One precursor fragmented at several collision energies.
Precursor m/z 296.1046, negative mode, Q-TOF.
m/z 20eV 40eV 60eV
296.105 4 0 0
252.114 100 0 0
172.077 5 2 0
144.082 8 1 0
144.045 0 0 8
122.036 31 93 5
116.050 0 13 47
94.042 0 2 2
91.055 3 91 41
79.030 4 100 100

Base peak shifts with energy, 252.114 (C15H14N3O-) first, then 79.030 (C4H3N2-) at the top of the ramp.
adduct	[M-H]-
fragments	252.114 C15H14N3O-; 122.036 C5H4N3O-; 116.050 C8H6N-; 91.055 C7H7-; 79.030 C4H3N2-
formula	C16H15N3O3
smiles	O=C(O)c1nccnc1C(=O)NC1CCCc2ccccc21
name	3-[(1,2,3,4-tetrahydronaphthalen-1-yl)carbamoyl]pyrazine-2-carboxylic acid
